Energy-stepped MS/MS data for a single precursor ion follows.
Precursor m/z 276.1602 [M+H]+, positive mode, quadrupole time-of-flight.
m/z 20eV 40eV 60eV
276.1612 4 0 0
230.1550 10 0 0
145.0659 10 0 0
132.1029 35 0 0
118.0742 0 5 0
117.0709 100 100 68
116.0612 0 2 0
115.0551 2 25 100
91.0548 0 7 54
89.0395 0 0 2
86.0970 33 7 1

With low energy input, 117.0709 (C9H9+) is the prominent product ion; with high energy input, 115.0551 (C9H7+) is.
Neutral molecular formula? C16H21NO3
Give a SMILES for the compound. CC(C)CC(NC(=O)C1Cc2ccccc2C1)C(=O)O
